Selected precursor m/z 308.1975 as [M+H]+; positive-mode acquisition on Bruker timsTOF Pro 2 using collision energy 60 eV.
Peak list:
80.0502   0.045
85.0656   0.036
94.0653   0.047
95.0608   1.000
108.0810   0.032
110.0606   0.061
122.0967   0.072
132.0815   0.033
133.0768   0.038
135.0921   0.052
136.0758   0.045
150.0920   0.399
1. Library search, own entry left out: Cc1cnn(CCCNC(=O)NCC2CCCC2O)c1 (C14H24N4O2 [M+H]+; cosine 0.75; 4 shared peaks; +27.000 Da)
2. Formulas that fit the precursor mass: C13H26FN3O4 (-1.7 ppm), C16H25N3O3 (+2.1 ppm), C14H27F2N3S (+2.8 ppm); 14 CHNOPSFCl formulas within 10 ppm
3. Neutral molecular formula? C16H25N3O3
4. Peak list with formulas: 150.0920 C9H12NO+; 135.0921 C8H11N2+; 122.0967 C8H12N+; 110.0606 C6H8NO+; 95.0608 C5H7N2+
5. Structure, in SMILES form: COC1(C(=O)N2CCC(Cc3cnn(C)c3)C2)CCOCC1
